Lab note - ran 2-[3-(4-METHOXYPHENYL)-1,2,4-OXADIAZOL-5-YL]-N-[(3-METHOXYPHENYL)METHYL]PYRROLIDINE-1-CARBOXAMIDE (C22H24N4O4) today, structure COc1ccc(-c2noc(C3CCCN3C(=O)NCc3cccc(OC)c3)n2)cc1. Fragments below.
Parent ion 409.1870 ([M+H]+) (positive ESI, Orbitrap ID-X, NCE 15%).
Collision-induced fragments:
S >30%: 70.0650 [C4H8N+]	246.1237 [C13H16N3O2+]
M 5-30%: 233.1284 [C13H17N2O2+]	261.1233	409.1866 [C22H25N4O4+]
W <5%: 121.0649 [C8H9O+]	366.1806
